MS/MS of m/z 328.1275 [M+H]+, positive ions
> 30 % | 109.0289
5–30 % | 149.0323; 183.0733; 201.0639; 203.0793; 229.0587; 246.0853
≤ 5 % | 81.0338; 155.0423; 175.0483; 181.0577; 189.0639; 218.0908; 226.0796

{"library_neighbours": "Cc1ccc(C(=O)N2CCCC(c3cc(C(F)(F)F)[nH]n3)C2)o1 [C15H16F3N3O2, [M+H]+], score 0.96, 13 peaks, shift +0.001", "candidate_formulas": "C10H19F6N3S (-0.5 ppm), C15H16F3N3O2 (+2.3 ppm), C12H18ClN7O2 (-2.5 ppm); 52 CHNOPSFCl formulas within 10 ppm", "formula": "C15H16F3N3O2", "fragments": "203.0793 C9H10F3N2+; 183.0733 C9H9F2N2+; 109.0289 C6H5O2+", "smiles": "Cc1ccoc1C(=O)N1CCCC(c2cc(C(F)(F)F)[nH]n2)C1", "instrument": "Bruker timsTOF Pro 2", "collision_energy": "40 eV", "ccs": "168.7"}
